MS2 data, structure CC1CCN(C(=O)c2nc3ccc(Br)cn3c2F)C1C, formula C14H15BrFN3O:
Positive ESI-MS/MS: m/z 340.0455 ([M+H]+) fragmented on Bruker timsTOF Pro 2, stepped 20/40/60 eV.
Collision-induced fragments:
240.942 999 C8H3BrFN2O+
340.046 624 C14H16BrFN3O+
212.946 387 C7H3BrFN2+
269.968 176 C9H6BrFN3O+
257.968 141 C8H6BrFN3O+
258.955 67
134.028 61 C7H3FN2+
160.941 44
185.936 41
167.945 31
155.945 21
